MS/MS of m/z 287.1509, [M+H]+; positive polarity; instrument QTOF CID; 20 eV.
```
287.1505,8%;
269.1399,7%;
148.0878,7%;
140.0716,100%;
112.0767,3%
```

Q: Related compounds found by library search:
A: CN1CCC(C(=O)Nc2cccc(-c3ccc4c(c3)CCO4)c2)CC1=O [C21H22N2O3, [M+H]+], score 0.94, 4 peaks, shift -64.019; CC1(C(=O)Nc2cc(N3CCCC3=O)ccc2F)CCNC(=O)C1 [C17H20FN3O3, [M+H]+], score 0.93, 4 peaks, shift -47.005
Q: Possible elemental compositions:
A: C8H18N10S (-0.1 ppm), C15H18N4O2 (+2.3 ppm), C11H23FO7 (+2.9 ppm), C10H19ClN8 (+5.3 ppm), C10H18F4N4O (+6.8 ppm); 23 CHNOPSFCl formulas within 10 ppm
Q: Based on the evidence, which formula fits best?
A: C15H18N4O2
Q: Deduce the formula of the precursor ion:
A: C15H19N4O2+
Q: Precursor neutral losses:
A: H2O (water) to 269.1399
Q: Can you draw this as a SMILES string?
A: Cc1n[nH]c2cc(NC(=O)CC3CCN(C)C3=O)ccc12
